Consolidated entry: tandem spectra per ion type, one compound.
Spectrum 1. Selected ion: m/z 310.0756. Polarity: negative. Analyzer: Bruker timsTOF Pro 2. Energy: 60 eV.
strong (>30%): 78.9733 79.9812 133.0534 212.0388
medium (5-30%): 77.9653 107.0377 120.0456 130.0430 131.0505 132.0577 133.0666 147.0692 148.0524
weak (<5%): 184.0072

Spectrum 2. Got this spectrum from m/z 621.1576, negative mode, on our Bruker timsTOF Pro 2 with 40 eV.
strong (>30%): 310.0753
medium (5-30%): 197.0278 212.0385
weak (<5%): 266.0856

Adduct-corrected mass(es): 311.0829 from 310.0756 as [M-H]-; 311.0824 from 621.1576 as [2M-H]-.
formula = C14H17NO5S
fragments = from the [M-H]- precursor, 212.0388 C9H10NO3S-, 133.0666 C9H9O-, 79.9812 H2NO2S-, 78.9733 HNO2S-, 77.9653 NO2S-
smiles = CC1Cc2cc(S(=O)(=O)NC3CC(C(=O)O)C3)ccc2O1
